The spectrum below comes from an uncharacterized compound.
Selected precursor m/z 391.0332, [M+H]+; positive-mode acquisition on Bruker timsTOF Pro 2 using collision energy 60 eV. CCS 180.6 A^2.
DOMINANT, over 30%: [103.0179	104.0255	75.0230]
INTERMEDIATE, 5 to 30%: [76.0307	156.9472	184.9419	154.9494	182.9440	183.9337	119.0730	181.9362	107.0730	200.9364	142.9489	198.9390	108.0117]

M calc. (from [M+H]+): 391.0332 - 1.0073 = 390.0259 Da
Elemental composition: C14H19BrN2O4S, +2.6 ppm, RDBE 6.
Which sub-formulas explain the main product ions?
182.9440 C7H4BrO+, loss of C7H16N2O3S
181.9362 C7H3BrO+, loss of C7H17N2O3S
154.9494 C6H4Br+, loss of C8H16N2O4S
108.0117 C2H6NO2S+, loss of C12H14BrNO2
With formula C14H19BrN2O4S, the structure that explains the spectrum is c1cc(C(=O)N2CCOC(C)C2)cc(S(=O)(=O)N(C)C)c1Br.
Closely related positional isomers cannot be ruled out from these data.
